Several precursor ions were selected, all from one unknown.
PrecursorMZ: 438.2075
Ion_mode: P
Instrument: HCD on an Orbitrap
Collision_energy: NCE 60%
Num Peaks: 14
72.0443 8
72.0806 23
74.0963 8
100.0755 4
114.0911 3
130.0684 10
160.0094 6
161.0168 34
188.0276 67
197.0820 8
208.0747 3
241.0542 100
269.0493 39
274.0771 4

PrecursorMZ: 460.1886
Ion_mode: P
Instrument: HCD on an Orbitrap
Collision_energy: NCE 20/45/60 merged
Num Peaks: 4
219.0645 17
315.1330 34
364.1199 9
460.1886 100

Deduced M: 437.2002 from 438.2075 as [M+H]+, 437.1994 from 460.1886 as [M+Na]+.
formula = C22H27N7OS
fragments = from the [M+Na]+ precursor, 364.1199 C17H19N5NaOS+, 315.1330 C16H16N6Na+, 219.0645 C11H8N4Na+
smiles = CCN(CC)C(=O)CSc1nc2ccccc2c2nc(CCn3nc(C)cc3C)nn12
